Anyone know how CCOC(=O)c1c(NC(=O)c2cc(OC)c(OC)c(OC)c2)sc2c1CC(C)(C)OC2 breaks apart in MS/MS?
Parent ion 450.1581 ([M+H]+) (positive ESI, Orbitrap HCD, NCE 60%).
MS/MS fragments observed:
>30%: [195.065 [C10H11O4+]]
5-30%: [79.054, 109.064 [C7H9O+], 124.051 [C7H8O2+], 139.075 [C8H11O2+], 152.046 [C8H8O3+], 167.070 [C9H11O3+], 185.081]
